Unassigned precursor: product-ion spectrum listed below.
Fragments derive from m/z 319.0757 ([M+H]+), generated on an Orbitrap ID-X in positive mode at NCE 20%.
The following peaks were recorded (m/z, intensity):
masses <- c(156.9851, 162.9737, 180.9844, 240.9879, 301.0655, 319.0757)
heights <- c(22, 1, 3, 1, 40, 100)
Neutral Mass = 318.0684
Precursor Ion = C15H13ClFN4O+
Fragments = 301.0655 C15H11ClFN4+, 156.9851 C7H3ClFO+
Neutral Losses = H2O (water) to 301.0655
Formula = C15H12ClFN4O
Rdbe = 11
Groups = amide, benzene ring, pyridine, aryl fluoride, aryl chloride
Name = 3-CHLORO-N-{2-ETHYL-[1,2,4]TRIAZOLO[1,5-A]PYRIDIN-8-YL}-4-FLUOROBENZAMIDE
Smiles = c1(F)ccc(C(=O)Nc2cccn3nc(CC)nc23)cc1Cl
